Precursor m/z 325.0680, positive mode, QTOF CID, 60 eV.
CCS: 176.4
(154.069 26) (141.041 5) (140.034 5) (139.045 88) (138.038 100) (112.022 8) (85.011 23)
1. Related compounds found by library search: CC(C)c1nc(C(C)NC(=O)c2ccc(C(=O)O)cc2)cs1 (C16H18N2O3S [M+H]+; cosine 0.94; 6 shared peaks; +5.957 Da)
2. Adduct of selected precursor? [M+H]+
3. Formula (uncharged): C14H16N2O3S2
4. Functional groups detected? carboxylic acid; amide; thiophene; thiazole
5. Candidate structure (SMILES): CC(C)c1nc(C(C)NC(=O)c2ccc(C(=O)O)s2)cs1
